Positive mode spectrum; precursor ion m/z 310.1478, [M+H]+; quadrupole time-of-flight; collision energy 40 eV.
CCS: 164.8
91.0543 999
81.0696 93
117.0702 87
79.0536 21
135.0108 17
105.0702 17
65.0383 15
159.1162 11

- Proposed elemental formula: C16H23NO3S
- Product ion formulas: 117.0702 C9H9+, 91.0543 C7H7+, 81.0696 C6H9+
- Any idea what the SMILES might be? CC(C(=O)NC1CCCCC1c1ccccc1)S(C)(=O)=O
